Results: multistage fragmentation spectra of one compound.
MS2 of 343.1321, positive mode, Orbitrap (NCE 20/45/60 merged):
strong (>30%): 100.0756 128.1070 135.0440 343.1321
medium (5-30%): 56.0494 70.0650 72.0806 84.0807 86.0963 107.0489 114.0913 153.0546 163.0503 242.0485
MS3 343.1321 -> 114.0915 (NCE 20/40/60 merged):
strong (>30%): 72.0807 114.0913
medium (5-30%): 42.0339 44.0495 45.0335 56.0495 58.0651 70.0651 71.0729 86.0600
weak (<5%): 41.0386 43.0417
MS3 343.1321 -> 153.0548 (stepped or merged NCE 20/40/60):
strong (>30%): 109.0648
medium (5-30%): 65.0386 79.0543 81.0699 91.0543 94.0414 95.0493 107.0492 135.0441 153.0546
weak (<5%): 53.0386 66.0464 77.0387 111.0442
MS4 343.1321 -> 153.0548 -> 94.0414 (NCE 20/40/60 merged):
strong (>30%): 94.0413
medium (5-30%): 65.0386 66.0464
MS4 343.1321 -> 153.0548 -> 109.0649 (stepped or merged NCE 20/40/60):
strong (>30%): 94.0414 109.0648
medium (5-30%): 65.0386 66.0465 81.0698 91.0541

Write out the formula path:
C15H23N2O5S+ -(C9H11NO4S)-> C6H12NO+
So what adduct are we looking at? [M+H]+. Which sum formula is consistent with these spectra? C15H22N2O5S. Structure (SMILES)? Cc1cc(C(=O)O)ccc1S(=O)(=O)NCCN1CCCOCC1.
